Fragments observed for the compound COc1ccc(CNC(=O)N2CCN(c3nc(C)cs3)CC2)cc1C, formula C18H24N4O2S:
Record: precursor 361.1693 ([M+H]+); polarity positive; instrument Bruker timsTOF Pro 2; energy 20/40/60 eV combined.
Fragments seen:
m/z 91.0545, 8 [C7H7+]; 120.0571, 3 [C6H6N3+]; 135.0809, 100 [C9H11O+]; 141.0485, 5 [C6H9N2S+]; 184.0909, 8 [C8H14N3S+]; 210.0699, 2 [C9H12N3OS+]; 361.1700, 2 [C18H25N4O2S+]
CCS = 177.2
